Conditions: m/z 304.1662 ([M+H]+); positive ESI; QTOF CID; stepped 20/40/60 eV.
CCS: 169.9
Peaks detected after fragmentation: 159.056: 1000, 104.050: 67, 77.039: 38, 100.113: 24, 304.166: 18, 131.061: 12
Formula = C16H21N3O3
Rdbe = 8
Smiles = N(CC(=O)O)(CC(C)(C)C)C(=O)c1nn(C)c2ccccc12
